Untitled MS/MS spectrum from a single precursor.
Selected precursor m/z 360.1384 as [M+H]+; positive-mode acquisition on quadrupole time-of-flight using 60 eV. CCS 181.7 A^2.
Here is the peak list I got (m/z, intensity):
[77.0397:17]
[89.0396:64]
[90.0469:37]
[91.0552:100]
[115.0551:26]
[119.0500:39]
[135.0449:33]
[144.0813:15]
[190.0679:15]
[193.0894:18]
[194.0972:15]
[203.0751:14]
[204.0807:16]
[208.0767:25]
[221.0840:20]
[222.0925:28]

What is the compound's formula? C18H21N3O3S
Enter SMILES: Cc1ccc(NC(=O)c2cccc(CN)c2)cc1S(=O)(=O)NC1CC1
